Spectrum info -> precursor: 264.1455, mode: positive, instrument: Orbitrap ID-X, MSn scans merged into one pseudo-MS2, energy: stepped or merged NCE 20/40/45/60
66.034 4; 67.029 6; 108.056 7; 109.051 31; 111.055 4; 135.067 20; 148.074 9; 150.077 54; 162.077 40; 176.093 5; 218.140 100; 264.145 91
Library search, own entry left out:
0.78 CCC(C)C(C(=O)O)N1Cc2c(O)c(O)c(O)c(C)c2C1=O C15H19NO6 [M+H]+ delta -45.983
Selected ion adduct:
[M+H]+
What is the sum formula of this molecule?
C12H17N5O2
Annotate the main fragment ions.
218.140 C11H16N5+; 176.093 C8H10N5+; 162.077 C7H8N5+; 150.077 C6H8N5+; 135.067 C6H7N4+; 66.034 C4H4N+
Candidate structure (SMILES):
CCCCC(Nc1cc(C)nc2ncnn12)C(=O)O
